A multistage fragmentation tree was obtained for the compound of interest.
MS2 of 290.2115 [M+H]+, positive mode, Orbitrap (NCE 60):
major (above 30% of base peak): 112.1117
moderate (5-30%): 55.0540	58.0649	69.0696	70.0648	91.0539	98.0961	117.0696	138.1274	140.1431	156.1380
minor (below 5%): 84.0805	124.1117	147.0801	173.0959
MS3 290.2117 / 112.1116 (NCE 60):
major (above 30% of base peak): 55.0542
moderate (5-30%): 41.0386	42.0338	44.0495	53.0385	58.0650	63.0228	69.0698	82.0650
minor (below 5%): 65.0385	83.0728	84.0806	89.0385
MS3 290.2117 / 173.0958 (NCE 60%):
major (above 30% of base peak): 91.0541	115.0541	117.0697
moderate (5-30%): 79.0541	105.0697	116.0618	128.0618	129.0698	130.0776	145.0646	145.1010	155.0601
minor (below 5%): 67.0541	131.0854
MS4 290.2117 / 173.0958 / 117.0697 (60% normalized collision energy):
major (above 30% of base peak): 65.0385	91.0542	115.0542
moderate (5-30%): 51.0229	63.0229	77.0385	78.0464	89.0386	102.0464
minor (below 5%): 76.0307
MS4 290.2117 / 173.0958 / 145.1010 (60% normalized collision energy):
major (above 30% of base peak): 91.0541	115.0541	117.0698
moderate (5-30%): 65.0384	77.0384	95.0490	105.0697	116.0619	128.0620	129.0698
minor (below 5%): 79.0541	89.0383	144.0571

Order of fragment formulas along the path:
C18H28NO2+, minus C11H14O2 gives C7H14N+
C18H28NO2+, minus C6H15NO gives C12H13O+, minus C3H4O gives C9H9+
C18H28NO2+, minus C6H15NO gives C12H13O+, minus CO gives C11H13+
What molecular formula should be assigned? C18H27NO2. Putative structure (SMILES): CC1CCCN(CC(O)COc2ccc3c(c2)CCC3)C1.
